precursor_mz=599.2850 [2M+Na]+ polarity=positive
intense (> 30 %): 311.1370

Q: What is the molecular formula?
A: C16H20N2O3
Q: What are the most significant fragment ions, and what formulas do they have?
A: 311.1370 C16H20N2NaO3+
Q: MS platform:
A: Bruker timsTOF Pro 2
Q: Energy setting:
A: 20 eV
Q: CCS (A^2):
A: 237.7
